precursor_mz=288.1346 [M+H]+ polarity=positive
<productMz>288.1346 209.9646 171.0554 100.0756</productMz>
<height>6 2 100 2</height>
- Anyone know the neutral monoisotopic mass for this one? 287.1270
- Possible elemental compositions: C15H17N3O3 (+1.2 ppm), C10H20F3N3OS (-2.1 ppm), C10H18ClN7O (+4.1 ppm), C12H24ClF2NS (-4.5 ppm), C13H22NO4P (-4.6 ppm); 14 CHNOPSFCl formulas within 5 ppm
- Neutral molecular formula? C15H17N3O3
- Exercise: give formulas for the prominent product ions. 171.0554 C10H7N2O+
- Which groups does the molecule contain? carboxylic acid, amide, benzene ring, pyrazole
- Inferred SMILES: O=C(O)CCCCNC(=O)c1ccc(-c2ccn[nH]2)cc1
- MS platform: Orbitrap ID-X
- Energy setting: 15% (normalized)
